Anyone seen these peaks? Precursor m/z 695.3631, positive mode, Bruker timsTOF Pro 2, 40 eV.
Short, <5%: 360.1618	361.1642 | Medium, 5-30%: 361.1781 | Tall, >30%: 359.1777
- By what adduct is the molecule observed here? [2M+Na]+
- Neutral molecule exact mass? 336.1871
- MolecularFormula: C18H28N2O2S
